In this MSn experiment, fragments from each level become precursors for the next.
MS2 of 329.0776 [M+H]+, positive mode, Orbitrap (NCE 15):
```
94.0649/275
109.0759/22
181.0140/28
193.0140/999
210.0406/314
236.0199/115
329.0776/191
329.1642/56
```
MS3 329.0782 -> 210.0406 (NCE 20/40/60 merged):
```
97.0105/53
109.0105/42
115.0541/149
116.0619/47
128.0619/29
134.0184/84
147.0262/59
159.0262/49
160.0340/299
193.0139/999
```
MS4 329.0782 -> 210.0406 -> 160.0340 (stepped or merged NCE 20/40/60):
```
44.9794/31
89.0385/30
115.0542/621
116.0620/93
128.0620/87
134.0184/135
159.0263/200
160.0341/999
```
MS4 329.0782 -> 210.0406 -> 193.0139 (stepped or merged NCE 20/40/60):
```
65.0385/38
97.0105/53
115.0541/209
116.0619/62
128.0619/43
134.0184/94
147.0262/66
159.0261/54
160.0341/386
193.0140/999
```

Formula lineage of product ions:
C17H17N2OS2+ -(C7H5NO)-> C10H12NS2+ -(H3N)-> C10H9S2+
Question: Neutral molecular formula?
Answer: C17H16N2OS2
Question: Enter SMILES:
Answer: O=C(NCCc1ccc(-c2cccs2)s1)Nc1ccccc1
